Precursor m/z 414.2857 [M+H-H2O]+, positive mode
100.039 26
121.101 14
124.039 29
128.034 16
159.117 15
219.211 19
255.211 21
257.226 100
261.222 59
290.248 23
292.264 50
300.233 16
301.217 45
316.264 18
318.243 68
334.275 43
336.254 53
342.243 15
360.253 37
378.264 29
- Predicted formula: C22H41NO7
- Key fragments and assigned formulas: 378.264 C22H36NO4+, 360.253 C22H34NO3+, 336.254 C20H34NO3+, 334.275 C21H36NO2+, 261.222 C18H29O+, 219.211 C16H27+, 124.039 C6H6NO2+, 100.039 C4H6NO2+
- What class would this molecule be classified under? Lipids and lipid-like molecules > Sphingolipids > Ceramides
- Pathway/superclass/class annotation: Fatty acids > Sphingolipids > Sphingoid bases
- Please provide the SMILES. CCCCCCC(O)CCCCCCC=CC(O)C(O)C(O)C(NC(C)=O)C(=O)O
- Name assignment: Sphingofungin D
- Which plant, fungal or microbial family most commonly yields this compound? Trichocomaceae
- Which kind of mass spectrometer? Orbitrap ID-X
- Which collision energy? NCE 20
